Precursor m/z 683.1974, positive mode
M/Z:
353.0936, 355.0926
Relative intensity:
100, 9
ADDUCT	[2M+Na]+
NEUTRAL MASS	330.1038
FORMULA	C17H18N2O3S
INSTRUMENT	Bruker timsTOF Pro 2
COLLISION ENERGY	60 eV
CCS	258.5
